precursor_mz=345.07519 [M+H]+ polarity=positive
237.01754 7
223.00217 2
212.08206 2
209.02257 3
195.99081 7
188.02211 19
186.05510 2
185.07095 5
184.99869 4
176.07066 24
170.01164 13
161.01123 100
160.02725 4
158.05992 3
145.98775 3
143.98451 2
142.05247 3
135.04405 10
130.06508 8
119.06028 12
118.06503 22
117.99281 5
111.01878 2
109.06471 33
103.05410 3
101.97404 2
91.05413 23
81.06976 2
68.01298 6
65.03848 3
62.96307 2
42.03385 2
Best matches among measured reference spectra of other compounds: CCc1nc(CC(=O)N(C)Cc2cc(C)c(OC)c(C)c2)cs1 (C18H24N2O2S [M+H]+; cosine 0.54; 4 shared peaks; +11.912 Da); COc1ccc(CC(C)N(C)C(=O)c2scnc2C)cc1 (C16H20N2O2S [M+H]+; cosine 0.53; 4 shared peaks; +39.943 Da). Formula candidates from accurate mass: C16H13ClN4O3 (+0.9 ppm), C10H16F3N4O2PS (-1.3 ppm), C16H12F4O4 (+2.2 ppm), C18H13FO6 (-4.9 ppm); 57 CHNOPSFCl formulas within 5 ppm. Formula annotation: C16H13ClN4O3. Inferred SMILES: COc1cnn(-c2cc(Oc3ccc(C)cc3)ncn2)c(=O)c1Cl. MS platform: Orbitrap ID-X. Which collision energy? 60% (normalized).
